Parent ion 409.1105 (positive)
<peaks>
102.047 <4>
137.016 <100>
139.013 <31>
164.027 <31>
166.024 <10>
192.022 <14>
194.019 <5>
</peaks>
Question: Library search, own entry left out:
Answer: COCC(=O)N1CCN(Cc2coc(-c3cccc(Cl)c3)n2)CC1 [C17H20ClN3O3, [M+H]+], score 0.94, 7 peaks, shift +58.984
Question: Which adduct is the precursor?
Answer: [M+H]+
Question: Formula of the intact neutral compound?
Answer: C18H21ClN4O3S
Question: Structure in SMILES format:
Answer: CCN(C)S(=O)(=O)c1c(C)nn(Cc2coc(-c3ccc(Cl)cc3)n2)c1C
Question: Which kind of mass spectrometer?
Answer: Bruker timsTOF Pro 2
Question: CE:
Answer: 40 eV
Question: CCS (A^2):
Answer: 198.5
